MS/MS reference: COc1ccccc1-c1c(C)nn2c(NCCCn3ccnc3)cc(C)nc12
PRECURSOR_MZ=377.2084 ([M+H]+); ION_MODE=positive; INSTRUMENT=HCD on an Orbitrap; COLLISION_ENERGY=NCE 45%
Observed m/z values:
dominant: 309.1712 294.1476
intermediate: 281.1399 228.1131
minor: 266.1171 240.1129 278.1527 213.0896 267.1365 268.1442 293.1402 320.1508
